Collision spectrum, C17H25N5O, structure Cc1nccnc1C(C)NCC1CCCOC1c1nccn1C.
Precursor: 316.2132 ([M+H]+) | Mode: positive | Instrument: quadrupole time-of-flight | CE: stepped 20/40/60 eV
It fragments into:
(83.0606, 57) [C4H7N2+] (93.0451, 86) [C5H5N2+] (95.0610, 52) [C5H7N2+] (97.0650, 37) [C6H9O+] (107.0607, 69) [C6H7N2+] (111.0556, 130) [C5H7N2O+] (121.0763, 700) [C7H9N2+] (149.1077, 85) [C9H13N2+] (150.1034, 118) [C8H12N3+] (167.1184, 874) [C9H15N2O+]
(179.1183, 574) [C10H15N2O+] (316.2141, 999) [C17H26N5O+]
Collision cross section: 175.3
